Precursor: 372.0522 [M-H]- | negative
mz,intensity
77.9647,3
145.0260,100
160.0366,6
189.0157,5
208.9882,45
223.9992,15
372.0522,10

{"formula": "C16H14F3NO4S", "rdbe": "9", "groups": "carboxylic acid, sulfonamide, benzene ring, trifluoromethyl", "smiles": "O=C(O)C(Cc1ccccc1)NS(=O)(=O)c1ccccc1C(F)(F)F", "instrument": "Orbitrap ID-X", "collision_energy": "stepped or merged NCE 20/30/60"}
